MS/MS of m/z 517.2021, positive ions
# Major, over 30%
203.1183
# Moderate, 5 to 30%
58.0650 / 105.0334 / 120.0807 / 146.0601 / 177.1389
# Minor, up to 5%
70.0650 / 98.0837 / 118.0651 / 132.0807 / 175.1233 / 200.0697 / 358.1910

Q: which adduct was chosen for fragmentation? [M+H]+. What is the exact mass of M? 516.1944. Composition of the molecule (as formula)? C27H28N6O3S. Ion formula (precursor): C27H29N6O3S+. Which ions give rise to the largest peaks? 203.1183 C12H15N2O+, 120.0807 C8H10N+, 58.0650 C3H8N+. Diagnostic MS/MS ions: 105.0334 = benzoyl. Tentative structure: CN1CCN(c2ccc(C(=O)Nc3cc(-c4cccc(NS(=O)(=O)c5ccccc5)c4)[nH]n3)cc2)CC1. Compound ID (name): bpr1j-097. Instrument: Orbitrap ID-X. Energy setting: NCE 60%.
